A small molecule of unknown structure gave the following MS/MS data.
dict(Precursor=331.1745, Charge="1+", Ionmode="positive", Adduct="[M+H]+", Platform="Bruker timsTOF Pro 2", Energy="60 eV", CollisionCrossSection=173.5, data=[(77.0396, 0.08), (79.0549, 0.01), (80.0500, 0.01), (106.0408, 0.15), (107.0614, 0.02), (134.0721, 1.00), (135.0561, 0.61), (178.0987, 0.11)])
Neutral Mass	330.1667
Precursor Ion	C15H22F3N4O+
Fragments	178.0987 C9H12N3O+; 135.0561 C7H7N2O+
Formula	C15H21F3N4O
Groups	amide, tertiary amine, piperazine, pyrazole, trifluoromethyl
Smiles	CC1(C)CN(CC(F)(F)F)CCN1C(=O)c1n[nH]c2c1CCC2
